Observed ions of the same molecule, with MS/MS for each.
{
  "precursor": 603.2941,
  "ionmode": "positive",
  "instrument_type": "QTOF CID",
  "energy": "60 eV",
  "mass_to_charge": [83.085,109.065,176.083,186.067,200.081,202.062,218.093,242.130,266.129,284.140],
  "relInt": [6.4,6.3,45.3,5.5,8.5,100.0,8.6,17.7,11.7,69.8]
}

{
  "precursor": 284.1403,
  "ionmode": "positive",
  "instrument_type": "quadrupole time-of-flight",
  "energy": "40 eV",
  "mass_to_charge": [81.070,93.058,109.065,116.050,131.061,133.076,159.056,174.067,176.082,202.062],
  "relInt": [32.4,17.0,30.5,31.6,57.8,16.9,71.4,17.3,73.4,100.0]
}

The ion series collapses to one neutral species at 301.1434 from 603.2941 as [2M+H]+, 301.1436 from 284.1403 as [M+H-H2O]+.
Provide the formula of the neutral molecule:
C16H19N3O3
Write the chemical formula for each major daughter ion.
from the [M+H-H2O]+ precursor, 202.062 C10H8N3O2+, 176.082 C9H10N3O+, 159.056 C9H7N2O+, 131.061 C8H7N2+, 81.070 C6H9+
Elucidated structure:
O=C(CC1(O)CCCC1)Nc1cccc(-n2cc[nH]c2=O)c1
